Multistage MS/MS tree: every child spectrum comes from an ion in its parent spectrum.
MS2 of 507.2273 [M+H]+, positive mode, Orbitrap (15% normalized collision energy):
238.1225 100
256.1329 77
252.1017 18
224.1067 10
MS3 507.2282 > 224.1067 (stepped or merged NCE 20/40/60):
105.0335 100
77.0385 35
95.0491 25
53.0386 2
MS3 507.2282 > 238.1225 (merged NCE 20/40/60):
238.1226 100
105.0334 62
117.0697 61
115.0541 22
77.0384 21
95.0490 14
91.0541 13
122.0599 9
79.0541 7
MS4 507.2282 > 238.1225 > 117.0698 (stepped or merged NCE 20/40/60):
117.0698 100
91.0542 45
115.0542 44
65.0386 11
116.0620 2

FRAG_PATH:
C32H31N2O4+ -(C17H17NO3)-> C15H14NO+
C32H31N2O4+ -(C16H15NO3)-> C16H16NO+ -(C7H7NO)-> C9H9+
{"formula": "C32H30N2O4", "class": "Organic acids and derivatives / Carboxylic acids and derivatives", "smiles": "O=C(NC(COC(=O)C(Cc1ccccc1)NC(=O)c1ccccc1)Cc1ccccc1)c1ccccc1", "name": "Asperphenamate"}
